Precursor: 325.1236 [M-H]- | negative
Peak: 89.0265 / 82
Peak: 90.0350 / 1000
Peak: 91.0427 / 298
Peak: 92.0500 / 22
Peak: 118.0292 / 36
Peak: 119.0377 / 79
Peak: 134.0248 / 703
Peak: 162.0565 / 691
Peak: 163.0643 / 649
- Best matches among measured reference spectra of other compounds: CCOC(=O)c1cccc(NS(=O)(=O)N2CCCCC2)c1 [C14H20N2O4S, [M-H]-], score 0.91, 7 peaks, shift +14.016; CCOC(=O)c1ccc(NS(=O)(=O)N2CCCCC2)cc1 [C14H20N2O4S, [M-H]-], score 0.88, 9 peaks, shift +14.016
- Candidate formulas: C15H22N2O4S (+2.6 ppm), C14H27ClO4S (-3.0 ppm), C15H22F4OS (-5.7 ppm), C8H14F4N10 (-9.3 ppm), C14H21F3O5 (-9.9 ppm); 54 CHNOPSFCl formulas within 10 ppm
- Formula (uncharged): C15H22N2O4S
- Assign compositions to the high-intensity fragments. 163.0643 C9H9NO2-; 162.0565 C9H8NO2-; 134.0248 C7H4NO2-; 119.0377 C7H5NO-; 118.0292 C7H4NO-; 91.0427 C6H5N-; 90.0350 C6H4N-
- Which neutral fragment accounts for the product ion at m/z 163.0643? C6H12NO2S
- Write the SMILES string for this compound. C(C)OC(=O)c1ccc(NS(=O)(=O)N2CCCCCC2)cc1
- Which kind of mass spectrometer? Bruker timsTOF Pro 2
- CE: 60 eV
- Collision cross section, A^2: 180.2
